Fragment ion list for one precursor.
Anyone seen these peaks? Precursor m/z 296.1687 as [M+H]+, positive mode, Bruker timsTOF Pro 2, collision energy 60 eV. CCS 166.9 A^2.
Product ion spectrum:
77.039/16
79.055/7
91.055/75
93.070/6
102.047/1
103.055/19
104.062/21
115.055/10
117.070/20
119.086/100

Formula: C16H25NO2S
Groups: amide; benzene ring
Smiles: Cc1ccc(C)c(CS(=O)C(C)C(=O)NC(C)(C)C)c1
Name: N-tert-butyl-2-[(2,5-dimethylphenyl)methanesulfinyl]propanamide
